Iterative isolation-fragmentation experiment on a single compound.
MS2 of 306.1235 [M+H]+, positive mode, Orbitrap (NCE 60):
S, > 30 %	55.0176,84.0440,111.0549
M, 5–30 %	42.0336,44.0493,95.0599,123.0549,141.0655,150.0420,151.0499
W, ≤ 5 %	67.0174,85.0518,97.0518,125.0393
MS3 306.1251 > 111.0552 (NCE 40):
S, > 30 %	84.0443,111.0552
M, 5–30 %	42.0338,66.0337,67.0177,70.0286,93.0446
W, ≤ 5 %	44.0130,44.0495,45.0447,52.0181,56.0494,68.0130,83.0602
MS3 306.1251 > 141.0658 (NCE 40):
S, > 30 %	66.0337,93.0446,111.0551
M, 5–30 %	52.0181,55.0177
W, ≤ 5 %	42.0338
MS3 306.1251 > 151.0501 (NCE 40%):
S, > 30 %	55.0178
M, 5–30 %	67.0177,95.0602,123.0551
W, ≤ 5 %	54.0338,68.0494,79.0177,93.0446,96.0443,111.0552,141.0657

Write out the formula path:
C15H17FN3O3+ -(C10H10FNO2)-> C5H7N2O+
C15H17FN3O3+ -(C8H10FNO)-> C7H7N2O2+
Top-ranked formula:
C15H16FN3O3
Connectivity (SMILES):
Cc1cc(=O)n(CC(=O)NCCOc2ccc(F)cc2)cn1
